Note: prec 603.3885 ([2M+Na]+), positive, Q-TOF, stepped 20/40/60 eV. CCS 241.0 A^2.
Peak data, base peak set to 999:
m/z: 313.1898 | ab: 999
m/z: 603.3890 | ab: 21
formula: C17H26N2O2
fragments: 313.1898 C17H26N2NaO2+
